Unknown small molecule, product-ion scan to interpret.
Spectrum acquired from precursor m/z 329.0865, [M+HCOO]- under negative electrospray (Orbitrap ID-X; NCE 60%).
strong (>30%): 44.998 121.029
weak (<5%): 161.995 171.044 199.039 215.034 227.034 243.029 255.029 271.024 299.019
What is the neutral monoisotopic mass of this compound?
284.0896
What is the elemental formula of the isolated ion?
C14H17O9-
Q: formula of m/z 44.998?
CHO2-
Based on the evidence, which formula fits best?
C13H16O7
So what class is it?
Organooxygen compounds / Carbohydrates and carbohydrate conjugates
Anyone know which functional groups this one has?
aldehyde, alcohol, glycoside, benzene ring
Any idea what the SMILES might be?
O=Cc1ccc(OC2OC(CO)C(O)C(O)C2O)cc1
Title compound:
Helicide
